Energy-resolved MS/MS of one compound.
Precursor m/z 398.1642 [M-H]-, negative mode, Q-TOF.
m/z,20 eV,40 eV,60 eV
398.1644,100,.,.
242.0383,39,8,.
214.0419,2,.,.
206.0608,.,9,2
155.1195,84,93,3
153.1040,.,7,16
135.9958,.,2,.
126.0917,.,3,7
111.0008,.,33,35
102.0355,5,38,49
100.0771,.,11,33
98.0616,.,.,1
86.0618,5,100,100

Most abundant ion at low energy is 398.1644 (C22H25ClN3O2-); at high energy it is 86.0618 (C4H8NO-).
- Give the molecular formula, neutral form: C22H26ClN3O2
- Give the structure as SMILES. CC(C)C(=O)N1CCN(C(=O)NC(c2ccccc2)c2ccc(Cl)cc2)CC1
